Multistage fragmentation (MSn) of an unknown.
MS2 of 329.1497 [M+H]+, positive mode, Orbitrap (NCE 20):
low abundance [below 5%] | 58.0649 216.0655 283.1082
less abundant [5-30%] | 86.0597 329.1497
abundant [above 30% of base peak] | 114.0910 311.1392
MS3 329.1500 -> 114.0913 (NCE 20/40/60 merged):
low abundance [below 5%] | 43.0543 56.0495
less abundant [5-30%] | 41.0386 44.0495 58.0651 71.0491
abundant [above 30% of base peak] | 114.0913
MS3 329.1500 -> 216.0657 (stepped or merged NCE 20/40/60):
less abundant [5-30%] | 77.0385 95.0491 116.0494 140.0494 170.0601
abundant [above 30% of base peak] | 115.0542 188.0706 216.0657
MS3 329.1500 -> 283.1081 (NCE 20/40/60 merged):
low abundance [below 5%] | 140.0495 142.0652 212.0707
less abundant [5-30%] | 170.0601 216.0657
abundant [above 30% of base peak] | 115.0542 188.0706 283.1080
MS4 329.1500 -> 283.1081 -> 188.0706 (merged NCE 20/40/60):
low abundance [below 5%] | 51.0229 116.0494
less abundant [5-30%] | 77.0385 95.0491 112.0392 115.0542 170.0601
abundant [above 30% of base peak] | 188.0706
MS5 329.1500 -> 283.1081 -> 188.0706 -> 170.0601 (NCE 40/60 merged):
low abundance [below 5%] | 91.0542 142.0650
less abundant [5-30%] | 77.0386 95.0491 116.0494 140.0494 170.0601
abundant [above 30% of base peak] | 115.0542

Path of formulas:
C18H21N2O4+ -(C12H9NO3)-> C6H12NO+
C18H21N2O4+ -(C6H11NO)-> C12H10NO3+
C18H21N2O4+ -(C2H6O)-> C16H15N2O3+ -(C5H5NO)-> C11H10NO2+ -(H2O)-> C11H8NO+
FORMULA: C18H20N2O4
SMILES: O=C(c1cc(Oc2ccccc2)ccn1)N1CCOCC1CCO
